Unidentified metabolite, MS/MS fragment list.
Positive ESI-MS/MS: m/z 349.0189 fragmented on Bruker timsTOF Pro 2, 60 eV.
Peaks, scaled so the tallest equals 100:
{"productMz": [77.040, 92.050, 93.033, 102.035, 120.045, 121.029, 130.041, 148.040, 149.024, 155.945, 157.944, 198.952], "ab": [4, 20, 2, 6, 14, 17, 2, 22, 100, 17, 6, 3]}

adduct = [M+H]+
formula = C15H13BrN2O3
smiles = CCN(C(=O)c1cccc2c1OCO2)c1ccc(Br)cn1
